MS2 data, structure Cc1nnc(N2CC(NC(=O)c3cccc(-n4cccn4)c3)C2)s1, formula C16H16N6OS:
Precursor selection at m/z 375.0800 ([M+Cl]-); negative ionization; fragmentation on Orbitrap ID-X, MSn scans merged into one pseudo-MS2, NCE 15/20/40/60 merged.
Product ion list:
m/z 375.0793[295],339.1030[1000] "C16H15N6OS-",309.0927[42] "C15H13N6S-",212.0828[174] "C12H10N3O-",195.0345[25] "C7H7N4OS-",186.0671[74] "C10H8N3O-",167.0396[26] "C6H7N4S-",143.0607[150] "C9H7N2-",140.0287[63] "C5H6N3S-",116.0497[79],114.0131[95] "C3H4N3S-",99.0021[112] "C3H3N2S-",67.0296[59] "C3H3N2-",57.9753[131]
